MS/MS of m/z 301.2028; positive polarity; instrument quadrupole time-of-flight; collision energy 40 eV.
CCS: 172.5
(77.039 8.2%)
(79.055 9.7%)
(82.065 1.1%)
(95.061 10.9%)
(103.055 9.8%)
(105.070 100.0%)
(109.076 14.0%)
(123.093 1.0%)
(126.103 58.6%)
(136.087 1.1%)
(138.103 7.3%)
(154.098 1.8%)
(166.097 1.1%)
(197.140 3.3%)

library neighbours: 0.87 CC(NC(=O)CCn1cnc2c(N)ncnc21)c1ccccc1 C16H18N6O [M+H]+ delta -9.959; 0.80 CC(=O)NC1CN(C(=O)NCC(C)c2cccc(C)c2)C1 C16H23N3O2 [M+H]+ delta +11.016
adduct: [M+H]+
formula: C17H24N4O
fragments: 126.103 C6H12N3+, 109.076 C6H9N2+, 105.070 C8H9+, 103.055 C8H7+, 95.061 C5H7N2+
smiles: c1(C)c(NC(=O)CN(C)C(C)c2ccccc2)c(C)nn1C
